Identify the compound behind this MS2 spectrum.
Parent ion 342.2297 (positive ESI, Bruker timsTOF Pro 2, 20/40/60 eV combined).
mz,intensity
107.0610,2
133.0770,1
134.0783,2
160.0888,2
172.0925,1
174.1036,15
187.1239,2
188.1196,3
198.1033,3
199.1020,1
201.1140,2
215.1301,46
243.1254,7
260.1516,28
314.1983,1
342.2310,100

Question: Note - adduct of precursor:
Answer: [M+H]+
Question: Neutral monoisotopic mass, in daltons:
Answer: 341.2216
Question: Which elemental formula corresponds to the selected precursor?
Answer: C19H28N5O+
Question: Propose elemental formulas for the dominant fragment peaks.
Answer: 260.1516 C13H18N5O+, 243.1254 C13H15N4O+, 215.1301 C12H15N4+, 188.1196 C11H14N3+, 174.1036 C10H12N3+
Question: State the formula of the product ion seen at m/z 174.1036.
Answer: C10H12N3+
Question: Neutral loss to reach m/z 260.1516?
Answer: C6H10
Question: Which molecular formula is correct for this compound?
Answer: C19H27N5O
Question: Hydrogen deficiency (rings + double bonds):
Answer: 9
Question: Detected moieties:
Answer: amide, pyrazole, pyrimidine
Question: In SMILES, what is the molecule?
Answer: CCC1(NC(=O)Cc2c(C)nn(-c3nc(C)cc(C)n3)c2C)CCC1
Question: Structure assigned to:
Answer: 2-[1-(4,6-dimethylpyrimidin-2-yl)-3,5-dimethyl-1H-pyrazol-4-yl]-N-(1-ethylcyclobutyl)acetamide
